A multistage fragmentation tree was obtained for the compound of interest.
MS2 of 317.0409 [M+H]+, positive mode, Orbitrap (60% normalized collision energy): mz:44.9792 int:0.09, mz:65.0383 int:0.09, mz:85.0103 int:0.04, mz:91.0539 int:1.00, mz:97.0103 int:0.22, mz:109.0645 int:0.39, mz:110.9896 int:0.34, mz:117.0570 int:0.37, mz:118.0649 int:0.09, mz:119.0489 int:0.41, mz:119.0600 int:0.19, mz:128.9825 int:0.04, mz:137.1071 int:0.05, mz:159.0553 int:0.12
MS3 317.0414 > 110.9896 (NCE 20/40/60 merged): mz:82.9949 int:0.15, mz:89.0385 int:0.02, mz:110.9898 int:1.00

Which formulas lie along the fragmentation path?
C15H13N2O2S2+ -(C10H10N2OS)-> C5H3OS+
What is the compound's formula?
C15H12N2O2S2
What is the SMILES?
Cc1cccc(-c2nnc(SCC(=O)c3cccs3)o2)c1
So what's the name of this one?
2-{[5-(3-methylphenyl)-1,3,4-oxadiazol-2-yl]sulfanyl}-1-(2-thienyl)ethanone
